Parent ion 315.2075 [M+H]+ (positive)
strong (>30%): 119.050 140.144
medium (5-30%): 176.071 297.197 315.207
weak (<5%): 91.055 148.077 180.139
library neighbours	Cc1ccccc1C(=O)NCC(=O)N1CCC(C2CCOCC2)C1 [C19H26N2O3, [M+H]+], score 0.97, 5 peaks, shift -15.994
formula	C19H26N2O2
neutral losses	H2O (water) to 297.197
smiles	Cc1ccccc1C(=O)NCC(=O)N1CCC2(CCC(C)C2)C1
instrument	Bruker timsTOF Pro 2
collision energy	20 eV
ccs	183.2
